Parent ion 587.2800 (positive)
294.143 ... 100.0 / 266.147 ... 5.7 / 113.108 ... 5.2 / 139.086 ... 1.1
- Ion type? [2M+H]+
- Composition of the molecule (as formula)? C12H18F3N3O2
- What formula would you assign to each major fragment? 113.108 C6H13N2+
- Calculate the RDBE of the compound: 4
- In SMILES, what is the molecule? O=C1CN(C(=O)NC(C)CC(F)(F)F)CCN1C1CC1
- MS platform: Bruker timsTOF Pro 2
- Collision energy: 20 eV
- Collision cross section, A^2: 223.9
